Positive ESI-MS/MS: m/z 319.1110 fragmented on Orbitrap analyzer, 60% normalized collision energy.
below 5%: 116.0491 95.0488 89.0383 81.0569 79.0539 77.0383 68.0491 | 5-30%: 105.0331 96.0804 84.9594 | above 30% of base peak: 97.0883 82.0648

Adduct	[M+H]+
Fragments	97.0883 C6H11N+, 96.0804 C6H10N+, 82.0648 C5H8N+
Formula	C16H18N2O3S
Smiles	Cc1nc(S(=O)(=O)N2CCCC3CC32)c(-c2ccccc2)o1
